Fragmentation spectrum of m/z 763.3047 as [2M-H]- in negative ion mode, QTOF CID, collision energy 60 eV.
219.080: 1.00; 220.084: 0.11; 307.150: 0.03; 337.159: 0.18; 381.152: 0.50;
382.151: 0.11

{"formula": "C18H26N2O5S", "fragments": "337.159 C17H25N2O3S-, 219.080 C8H15N2O3S-", "smiles": "CC(C)c1ccc(C(=O)O)cc1S(=O)(=O)NCC1(N2CCOCC2)CC1"}
